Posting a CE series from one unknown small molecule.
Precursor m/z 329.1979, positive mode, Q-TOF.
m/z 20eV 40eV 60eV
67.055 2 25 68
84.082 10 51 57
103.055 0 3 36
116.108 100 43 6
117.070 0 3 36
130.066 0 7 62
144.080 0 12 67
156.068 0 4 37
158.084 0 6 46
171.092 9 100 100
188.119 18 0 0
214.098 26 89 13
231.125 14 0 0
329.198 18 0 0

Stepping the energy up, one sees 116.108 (C6H14NO+) lose its lead to 171.092 (C11H11N2+).
Adduct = [M+H]+
Fragments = 231.125 C12H15N4O+; 214.098 C12H12N3O+; 188.119 C11H14N3+; 171.092 C11H11N2+; 158.084 C10H10N2+; 156.068 C10H8N2+; 130.066 C9H8N+; 116.108 C6H14NO+
Formula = C18H24N4O2
Smiles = COC1CCC(NC(=O)NCCc2ccc(-n3cccn3)cc2)C1
